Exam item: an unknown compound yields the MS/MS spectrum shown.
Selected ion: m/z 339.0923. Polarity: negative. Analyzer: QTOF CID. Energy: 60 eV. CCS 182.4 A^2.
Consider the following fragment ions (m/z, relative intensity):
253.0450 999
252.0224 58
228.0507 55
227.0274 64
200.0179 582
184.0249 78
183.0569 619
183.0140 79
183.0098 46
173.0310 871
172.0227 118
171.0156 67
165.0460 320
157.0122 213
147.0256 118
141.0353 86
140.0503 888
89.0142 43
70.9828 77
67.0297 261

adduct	[M-H]-
neutral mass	340.0994
precursor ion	C17H15N4O2S-
fragments	253.0450 C14H9N2OS-, 200.0179 C11H6NOS-, 173.0310 C10H7NS-, 157.0122 C10H5S-, 67.0297 C3H3N2-
formula	C17H16N4O2S
groups	amide, benzene ring, thiophene, pyrazole
name	5-phenyl-2-[2-(1H-pyrazol-1-yl)propanamido]thiophene-3-carboxamide
smiles	c1cccc(-c2cc(C(N)=O)c(NC(=O)C(C)n3cccn3)s2)c1
